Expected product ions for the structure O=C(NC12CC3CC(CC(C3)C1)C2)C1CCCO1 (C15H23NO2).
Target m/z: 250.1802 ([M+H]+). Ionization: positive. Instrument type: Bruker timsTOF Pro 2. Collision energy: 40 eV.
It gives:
abundant, over 30%: 135.117 [C10H15+] | less abundant, 5 to 30%: 79.055 [C6H7+] / 93.070 [C7H9+] / 107.086 [C8H11+] | low abundance, up to 5%: 77.039 / 81.070 [C6H9+]
